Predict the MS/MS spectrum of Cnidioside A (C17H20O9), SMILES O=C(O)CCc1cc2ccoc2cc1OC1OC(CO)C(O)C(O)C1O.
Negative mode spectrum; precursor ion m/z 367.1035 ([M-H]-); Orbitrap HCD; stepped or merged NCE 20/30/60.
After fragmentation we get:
105.0710 88
133.0661 24
146.0374 46
151.0765 130
159.0452 46
161.0608 782
187.0400 71
205.0502 999
367.1017 54
